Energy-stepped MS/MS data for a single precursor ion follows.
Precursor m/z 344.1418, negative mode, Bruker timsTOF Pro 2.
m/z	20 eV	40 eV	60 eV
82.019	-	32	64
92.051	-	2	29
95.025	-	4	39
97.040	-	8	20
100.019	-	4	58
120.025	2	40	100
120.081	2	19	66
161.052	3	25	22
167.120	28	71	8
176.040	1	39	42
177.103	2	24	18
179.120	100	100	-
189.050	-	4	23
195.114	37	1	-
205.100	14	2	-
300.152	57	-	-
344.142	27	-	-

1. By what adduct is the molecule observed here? [M-H]-
2. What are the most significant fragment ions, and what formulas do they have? 300.152 C17H19FN3O-, 177.103 C10H13N2O-, 176.040 C9H5FN2O-, 161.052 C9H6FN2-, 120.081 C8H10N-, 92.051 C6H6N-
3. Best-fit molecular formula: C18H20FN3O3
4. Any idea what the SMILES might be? o1nc(-c2ccc(F)cc2)nc1CN1C(C(=O)O)CC2CCCCC21
